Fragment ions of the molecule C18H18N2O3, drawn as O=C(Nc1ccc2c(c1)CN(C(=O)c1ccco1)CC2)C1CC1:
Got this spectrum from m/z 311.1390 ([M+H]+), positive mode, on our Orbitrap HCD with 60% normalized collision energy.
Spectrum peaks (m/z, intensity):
# dominant [>30%]
95.012 [C5H3O2+]
# intermediate [5-30%]
69.033 [C4H5O+]	120.080 [C8H10N+]	132.080 [C9H10N+]
# minor [<5%]
175.086 [C10H11N2O+]
